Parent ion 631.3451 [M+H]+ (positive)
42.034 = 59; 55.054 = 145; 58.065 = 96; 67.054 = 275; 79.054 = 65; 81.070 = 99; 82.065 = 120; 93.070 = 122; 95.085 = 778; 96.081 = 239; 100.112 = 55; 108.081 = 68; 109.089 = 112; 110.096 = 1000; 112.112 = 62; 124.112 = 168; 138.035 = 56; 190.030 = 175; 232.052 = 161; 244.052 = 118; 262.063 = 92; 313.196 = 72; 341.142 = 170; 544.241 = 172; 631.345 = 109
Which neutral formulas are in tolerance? C25H44F6N10S (+0.5 ppm), C26H46F4N6O7 (+2.2 ppm), C32H47FN6O4S (+2.3 ppm), C41H52Cl2O (-2.7 ppm); 225 CHNOPSFCl formulas within 5 ppm. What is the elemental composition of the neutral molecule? C32H47FN6O4S. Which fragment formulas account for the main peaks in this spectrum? 544.241 C27H35FN5O4S+, 110.096 C7H12N+, 96.081 C6H10N+, 95.085 C7H11+, 67.054 C5H7+. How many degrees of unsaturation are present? 12. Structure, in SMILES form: C(=O)(c1cc(F)ccc1Oc1cncnc1N1CC2(CCN(CC3CCC(NS(=O)(=O)CC)CC3)CC2)C1)N(CC)C(C)C. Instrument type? Orbitrap ID-X, MSn scans merged into one pseudo-MS2. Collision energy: stepped or merged NCE 20/40/45/60.
